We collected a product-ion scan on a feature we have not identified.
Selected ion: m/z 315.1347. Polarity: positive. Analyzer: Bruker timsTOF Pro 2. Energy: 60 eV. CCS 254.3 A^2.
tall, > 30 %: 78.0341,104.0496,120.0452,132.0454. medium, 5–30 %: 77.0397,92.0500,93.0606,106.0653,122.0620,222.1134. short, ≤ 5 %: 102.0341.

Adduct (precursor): [M+H]+
What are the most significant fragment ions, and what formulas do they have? 132.0454 C8H6NO+; 120.0452 C7H6NO+; 104.0496 C7H6N+
Formula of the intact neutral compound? C17H18N2O4
Degree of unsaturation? 10
Any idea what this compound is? 4-(2-methoxyacetamido)-N-(4-methoxyphenyl)benzamide
Give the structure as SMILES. COCC(=O)Nc1ccc(C(=O)Nc2ccc(OC)cc2)cc1
